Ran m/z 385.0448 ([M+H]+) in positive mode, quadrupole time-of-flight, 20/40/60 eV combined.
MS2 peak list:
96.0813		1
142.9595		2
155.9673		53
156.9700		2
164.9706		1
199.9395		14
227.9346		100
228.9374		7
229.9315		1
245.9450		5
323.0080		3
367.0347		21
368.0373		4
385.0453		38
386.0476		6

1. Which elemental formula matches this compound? C16H17ClN2O3S2
2. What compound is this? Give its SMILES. O=C(O)CCC1CCCN(C(=O)c2csc(-c3ccc(Cl)s3)n2)C1
